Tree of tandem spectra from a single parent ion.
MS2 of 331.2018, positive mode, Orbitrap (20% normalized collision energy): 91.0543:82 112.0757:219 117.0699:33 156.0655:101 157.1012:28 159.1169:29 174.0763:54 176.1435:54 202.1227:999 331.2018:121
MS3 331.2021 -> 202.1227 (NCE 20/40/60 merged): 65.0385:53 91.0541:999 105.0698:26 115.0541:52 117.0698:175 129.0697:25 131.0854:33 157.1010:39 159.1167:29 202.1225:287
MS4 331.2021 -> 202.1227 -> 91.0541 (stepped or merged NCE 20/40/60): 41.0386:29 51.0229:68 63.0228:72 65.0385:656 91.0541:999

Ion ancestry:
C19H27N2O3+ -(C6H11NO2)-> C13H16NO+ -(C6H9NO)-> C7H7+
1. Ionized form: [M+H]+
2. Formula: C19H26N2O3
3. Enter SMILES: C1CN(C(=O)N2CCC(C(=O)O)CC2)CCC1Cc1ccccc1
4. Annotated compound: 1-(4-benzylpiperidine-1-carbonyl)piperidine-4-carboxylic acid
